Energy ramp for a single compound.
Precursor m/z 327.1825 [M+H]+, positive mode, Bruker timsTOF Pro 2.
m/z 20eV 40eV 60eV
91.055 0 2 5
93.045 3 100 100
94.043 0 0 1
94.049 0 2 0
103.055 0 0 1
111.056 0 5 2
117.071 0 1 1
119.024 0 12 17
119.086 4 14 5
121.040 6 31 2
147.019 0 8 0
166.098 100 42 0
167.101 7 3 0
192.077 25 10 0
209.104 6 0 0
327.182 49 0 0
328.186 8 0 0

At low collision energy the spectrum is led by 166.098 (C8H12N3O+); at high energy, 93.045 (C5H5N2+) takes over.
{"fragments": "192.077 C9H10N3O2+, 166.098 C8H12N3O+, 121.040 C6H5N2O+, 119.086 C9H11+, 119.024 C6H3N2O+, 93.045 C5H5N2+", "formula": "C18H22N4O2", "smiles": "Cc1ccc(C(C)NC(=O)Nc2ccnc(C(=O)N(C)C)c2)cc1"}
